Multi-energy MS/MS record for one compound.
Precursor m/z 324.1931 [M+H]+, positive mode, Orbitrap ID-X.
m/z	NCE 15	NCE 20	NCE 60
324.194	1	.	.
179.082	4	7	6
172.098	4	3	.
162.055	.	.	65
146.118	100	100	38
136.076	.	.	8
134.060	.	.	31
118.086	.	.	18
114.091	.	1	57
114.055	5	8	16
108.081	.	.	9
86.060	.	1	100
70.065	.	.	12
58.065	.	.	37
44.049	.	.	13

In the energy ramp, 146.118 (C7H16NO2+) starts as the base peak and 86.060 (C4H8NO+) ends as it.
Identify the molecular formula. C16H25N3O4. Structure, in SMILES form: CCc1c(C(=O)N2CCOCC2CCOC)[nH]c(C)c1C(N)=O.
